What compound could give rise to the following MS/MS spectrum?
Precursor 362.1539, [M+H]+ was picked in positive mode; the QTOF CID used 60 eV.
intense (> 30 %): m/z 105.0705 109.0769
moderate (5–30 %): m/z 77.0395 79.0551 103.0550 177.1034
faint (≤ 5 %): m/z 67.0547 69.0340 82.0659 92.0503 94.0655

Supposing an [M+H]+ ion, M works out to 362.1539 - 1.0073 = 361.1466 Da.
Mass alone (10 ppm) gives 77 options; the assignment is C18H23N3O3S, error +1.7 ppm, RDBE 9.
Going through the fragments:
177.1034 C10H13N2O+, loss of C8H11NO2S
109.0769 C6H9N2+, loss of C12H15NO3S
105.0705 C8H9+, loss of C10H15N3O3S
103.0550 C8H7+, loss of C10H17N3O3S
82.0659 C5H8N+, loss of C13H16N2O3S
77.0395 C6H5+, loss of C12H19N3O3S; phenyl
67.0547 C5H7+, loss of C13H17N3O3S
Putative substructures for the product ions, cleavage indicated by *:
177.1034 *C1(c2noc(C3CC3)n2)CCCC1
105.0705 *c1ccc(C)c(C)c1
103.0550 *c1ccc(C)c(C)c1
82.0659 *NC1(*)CCCC1
Hence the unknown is Cc1ccc(S(=O)(=O)NC2(c3noc(C4CC4)n3)CCCC2)cc1C, corresponding to C18H23N3O3S.
